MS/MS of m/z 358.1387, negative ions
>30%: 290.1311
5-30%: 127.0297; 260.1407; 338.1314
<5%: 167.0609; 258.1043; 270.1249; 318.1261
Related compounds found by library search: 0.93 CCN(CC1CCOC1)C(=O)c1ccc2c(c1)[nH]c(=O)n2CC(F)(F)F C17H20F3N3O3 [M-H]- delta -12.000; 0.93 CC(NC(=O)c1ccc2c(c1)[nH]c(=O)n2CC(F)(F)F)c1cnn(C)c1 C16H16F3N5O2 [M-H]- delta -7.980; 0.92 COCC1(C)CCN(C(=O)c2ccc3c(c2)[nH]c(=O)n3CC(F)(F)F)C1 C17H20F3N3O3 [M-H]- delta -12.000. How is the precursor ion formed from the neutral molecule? [M-H]-. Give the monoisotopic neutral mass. 359.1457. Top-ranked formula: C16H20F3N3O3. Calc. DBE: 7. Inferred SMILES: CCN(CC(C)OC)C(=O)c1ccc2c(c1)[nH]c(=O)n2CC(F)(F)F. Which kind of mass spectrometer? Bruker timsTOF Pro 2. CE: 40 eV. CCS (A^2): 182.8.
